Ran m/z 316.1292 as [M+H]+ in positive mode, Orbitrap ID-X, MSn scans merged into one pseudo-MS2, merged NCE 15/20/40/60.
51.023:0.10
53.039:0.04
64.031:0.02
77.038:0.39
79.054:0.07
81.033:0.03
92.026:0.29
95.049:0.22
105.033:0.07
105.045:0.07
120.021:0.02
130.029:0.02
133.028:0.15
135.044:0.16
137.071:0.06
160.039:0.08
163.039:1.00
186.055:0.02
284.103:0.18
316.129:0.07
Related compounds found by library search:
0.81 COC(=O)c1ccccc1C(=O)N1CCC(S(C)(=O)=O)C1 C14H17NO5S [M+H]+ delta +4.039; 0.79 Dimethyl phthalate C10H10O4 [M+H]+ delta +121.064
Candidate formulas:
C16H17N3O4 (+0.1 ppm), C10H23Cl2N5O2 (-3.0 ppm), C11H17F4N3O3 (+4.2 ppm), C9H14FN9O3 (+5.0 ppm); 22 CHNOPSFCl formulas within 5 ppm
Formula:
C16H17N3O4
Characteristic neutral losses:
CH4O (methanol) to 284.103
Any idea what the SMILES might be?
COC(=O)c1ccccc1C(=O)N1CCCC1c1nc(C)no1
